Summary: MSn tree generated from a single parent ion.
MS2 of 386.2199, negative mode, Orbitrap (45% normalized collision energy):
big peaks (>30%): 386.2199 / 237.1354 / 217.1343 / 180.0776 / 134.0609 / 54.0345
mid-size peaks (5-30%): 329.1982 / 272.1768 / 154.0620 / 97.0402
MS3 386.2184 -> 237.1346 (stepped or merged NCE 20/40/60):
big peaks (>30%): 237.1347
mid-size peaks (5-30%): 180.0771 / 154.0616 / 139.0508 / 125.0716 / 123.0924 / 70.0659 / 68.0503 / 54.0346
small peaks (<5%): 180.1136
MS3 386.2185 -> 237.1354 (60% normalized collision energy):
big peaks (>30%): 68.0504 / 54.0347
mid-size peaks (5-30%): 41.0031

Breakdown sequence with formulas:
C20H28N5O3- -(C9H11NO)-> C11H17N4O2-
C20H28N5O3- -(C9H11NO)-> C11H17N4O2-
{"adduct": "[M-H]-", "formula": "C20H29N5O3", "class": "Organoheterocyclic compounds > Diazinanes > Piperazines", "name": "urapidil", "smiles": "n1(C)c(=O)cc(NCCCN2CCN(c3ccccc3OC)CC2)n(C)c1=O"}
